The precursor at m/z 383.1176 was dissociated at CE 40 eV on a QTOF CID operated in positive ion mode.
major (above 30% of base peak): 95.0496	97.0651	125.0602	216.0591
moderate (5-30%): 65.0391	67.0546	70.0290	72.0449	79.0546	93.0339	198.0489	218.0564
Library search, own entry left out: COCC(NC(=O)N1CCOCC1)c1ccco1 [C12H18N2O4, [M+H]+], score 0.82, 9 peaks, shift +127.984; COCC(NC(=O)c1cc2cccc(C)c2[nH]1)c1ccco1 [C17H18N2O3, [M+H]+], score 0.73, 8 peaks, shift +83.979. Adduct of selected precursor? [M+H]+. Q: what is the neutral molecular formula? C18H20ClFN2O4. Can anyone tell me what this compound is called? 2-(3-chloro-4-fluorophenyl)-N-[1-(furan-2-yl)-2-methoxyethyl]morpholine-4-carboxamide. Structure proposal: COCC(NC(=O)N1CCOC(c2ccc(F)c(Cl)c2)C1)c1ccco1.
